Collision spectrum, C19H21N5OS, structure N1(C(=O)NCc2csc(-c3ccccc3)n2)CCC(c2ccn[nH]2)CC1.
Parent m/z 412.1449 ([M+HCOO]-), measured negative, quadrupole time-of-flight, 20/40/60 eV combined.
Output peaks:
strong (>30%): 150.1034 [C8H12N3-]
medium (5-30%): 366.1398 [C19H20N5OS-] 148.0871 [C8H10N3-]
CCS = 203.5
